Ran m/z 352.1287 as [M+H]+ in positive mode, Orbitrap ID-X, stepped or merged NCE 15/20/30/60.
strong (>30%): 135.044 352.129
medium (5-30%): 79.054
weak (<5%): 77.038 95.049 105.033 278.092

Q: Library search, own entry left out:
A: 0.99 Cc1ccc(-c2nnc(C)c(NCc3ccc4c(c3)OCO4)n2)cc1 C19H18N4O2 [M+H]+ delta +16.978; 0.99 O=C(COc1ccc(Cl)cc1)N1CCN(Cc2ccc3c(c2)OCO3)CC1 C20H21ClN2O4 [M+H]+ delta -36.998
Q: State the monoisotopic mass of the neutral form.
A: 351.1219
Q: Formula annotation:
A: C19H17N3O4
Q: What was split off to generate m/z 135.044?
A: C11H11N3O2
Q: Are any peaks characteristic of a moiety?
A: 135.044 = methylenedioxybenzyl or methoxybenzoyl, 77.038 = phenyl
Q: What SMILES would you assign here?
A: CCOC(=O)c1nc(NCc2ccc3c(c2)OCO3)c2ccccc2n1
Q: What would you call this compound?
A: ETHYL 4-{[(2H-1,3-BENZODIOXOL-5-YL)METHYL]AMINO}QUINAZOLINE-2-CARBOXYLATE
